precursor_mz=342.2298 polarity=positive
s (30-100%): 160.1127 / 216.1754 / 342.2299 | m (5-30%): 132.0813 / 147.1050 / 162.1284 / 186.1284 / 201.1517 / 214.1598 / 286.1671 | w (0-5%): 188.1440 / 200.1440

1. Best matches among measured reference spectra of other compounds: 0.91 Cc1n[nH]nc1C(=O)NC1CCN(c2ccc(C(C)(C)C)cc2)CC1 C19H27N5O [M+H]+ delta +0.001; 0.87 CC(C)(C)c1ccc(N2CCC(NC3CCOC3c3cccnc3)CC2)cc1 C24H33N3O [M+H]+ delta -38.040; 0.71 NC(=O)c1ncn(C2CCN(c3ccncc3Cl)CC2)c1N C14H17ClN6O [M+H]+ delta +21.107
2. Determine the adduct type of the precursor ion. [M+H]+
3. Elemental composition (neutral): C19H27N5O
4. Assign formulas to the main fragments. 286.1671 C15H20N5O+; 216.1754 C15H22N+; 214.1598 C15H20N+; 162.1284 C11H16N+; 160.1127 C11H14N+
5. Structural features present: amide; aniline nitrogen; benzene ring; piperidine
6. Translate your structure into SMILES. Cn1cc(C(=O)NC2CCN(c3ccc(C(C)(C)C)cc3)CC2)nn1
7. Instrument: Bruker timsTOF Pro 2
8. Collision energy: 20/40/60 eV combined
9. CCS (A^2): 192.9
